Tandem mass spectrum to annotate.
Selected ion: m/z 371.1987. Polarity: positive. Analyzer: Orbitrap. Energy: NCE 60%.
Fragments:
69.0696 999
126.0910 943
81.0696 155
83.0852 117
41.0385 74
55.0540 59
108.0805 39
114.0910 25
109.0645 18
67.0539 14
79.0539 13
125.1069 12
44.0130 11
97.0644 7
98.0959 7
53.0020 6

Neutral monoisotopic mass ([M+H]+): 371.1987 - 1.0073 = 370.1914 Da
Taking C18H30N2O4S from the 30 candidates at 5 ppm (-3.3 ppm error, RDBE 5).
Top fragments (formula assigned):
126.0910 C7H12NO+, loss of C11H19NO3S
83.0852 C6H11+, loss of C12H20N2O4S
81.0696 C6H9+, loss of C12H22N2O4S
69.0696 C5H9+, loss of C13H22N2O4S
41.0385 C3H5+, loss of C15H26N2O4S
The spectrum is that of N-cyclobutylmethanesulfonyl-4-cyclopentaneamidocyclohexane-1-carboxamide, C18H30N2O4S, SMILES O=C(NC1CCC(C(=O)NS(=O)(=O)CC2CCC2)CC1)C1CCCC1.
